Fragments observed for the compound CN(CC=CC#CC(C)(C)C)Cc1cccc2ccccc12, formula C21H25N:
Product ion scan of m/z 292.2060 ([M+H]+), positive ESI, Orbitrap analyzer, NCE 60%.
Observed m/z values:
tall | 141.070 [C11H9+]
medium | 91.054 [C7H7+]; 115.055 [C9H7+]
short | 77.039 [C6H5+]; 79.054 [C6H7+]; 93.070 [C7H9+]
